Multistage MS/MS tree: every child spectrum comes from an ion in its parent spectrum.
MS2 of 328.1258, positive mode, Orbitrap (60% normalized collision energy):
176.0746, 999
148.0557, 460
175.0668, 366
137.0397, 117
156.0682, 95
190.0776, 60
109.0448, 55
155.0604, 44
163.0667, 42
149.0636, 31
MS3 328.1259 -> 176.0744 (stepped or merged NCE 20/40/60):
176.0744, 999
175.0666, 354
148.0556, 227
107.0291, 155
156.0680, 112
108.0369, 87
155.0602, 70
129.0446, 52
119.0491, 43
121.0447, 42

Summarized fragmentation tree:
C18H16F2N3O+ -(C8H7FNO)-> C10H9FN2+
{"adduct": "[M+H]+", "formula": "C18H15F2N3O", "smiles": "Cc1ccc(F)cc1C(=O)NCc1ccc(-n2ccnc2)c(F)c1"}
